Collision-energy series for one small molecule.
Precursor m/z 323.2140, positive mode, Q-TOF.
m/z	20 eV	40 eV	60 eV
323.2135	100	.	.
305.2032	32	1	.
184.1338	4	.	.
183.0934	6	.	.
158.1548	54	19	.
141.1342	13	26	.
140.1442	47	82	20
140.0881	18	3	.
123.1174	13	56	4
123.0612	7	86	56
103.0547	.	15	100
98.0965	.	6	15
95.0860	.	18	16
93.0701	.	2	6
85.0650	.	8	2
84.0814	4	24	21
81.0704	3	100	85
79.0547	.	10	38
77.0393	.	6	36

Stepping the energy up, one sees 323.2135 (C18H28FN2O2+) lose its lead to 103.0547 (C8H7+).
What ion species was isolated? [M+H]+
Note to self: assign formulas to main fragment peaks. 305.2032 C18H26FN2O+, 158.1548 C9H20NO+, 140.1442 C9H18N+, 140.0881 C8H11FN+, 123.1174 C9H15+, 123.0612 C8H8F+, 103.0547 C8H7+, 98.0965 C6H12N+
Elemental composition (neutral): C18H27FN2O2
What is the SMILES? C1CN(C(=O)NCCc2ccc(F)cc2)C(CO)(CC(C)C)C1
